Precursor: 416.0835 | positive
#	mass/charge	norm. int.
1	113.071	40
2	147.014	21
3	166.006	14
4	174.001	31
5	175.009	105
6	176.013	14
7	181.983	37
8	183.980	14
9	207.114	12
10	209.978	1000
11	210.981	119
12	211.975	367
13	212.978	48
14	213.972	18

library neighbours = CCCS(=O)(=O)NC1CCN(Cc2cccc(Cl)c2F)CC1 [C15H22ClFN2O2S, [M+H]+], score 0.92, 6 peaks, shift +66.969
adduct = [M+H]+
candidate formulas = C13H17F4N5O2S2 (+0.6 ppm), C20H18ClN3O3S (+1.2 ppm), C17H13F4N3O5 (-7.0 ppm), C15H14N9O2PS (+8.1 ppm), C14H14F5N3O6 (-9.8 ppm); 234 CHNOPSFCl formulas within 10 ppm
formula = C20H18ClN3O3S
smiles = O=C(Oc1ccccc1)N1CCN(C(=O)c2c[nH]cc2-c2ccc(Cl)s2)CC1
instrument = Bruker timsTOF Pro 2
collision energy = 40 eV
ccs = 201.7
